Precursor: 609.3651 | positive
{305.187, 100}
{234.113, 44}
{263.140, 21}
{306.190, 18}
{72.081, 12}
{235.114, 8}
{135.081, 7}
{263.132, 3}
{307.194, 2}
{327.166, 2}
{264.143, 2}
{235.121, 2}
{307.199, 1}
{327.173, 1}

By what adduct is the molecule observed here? [2M+H]+. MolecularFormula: C17H24N2O3. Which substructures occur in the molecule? amide, lactam, methoxy, benzene ring. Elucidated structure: COc1ccccc1CCNC(=O)C1CC(=O)N(C(C)C)C1. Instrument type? Bruker timsTOF Pro 2. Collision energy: 40 eV. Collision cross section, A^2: 248.8.
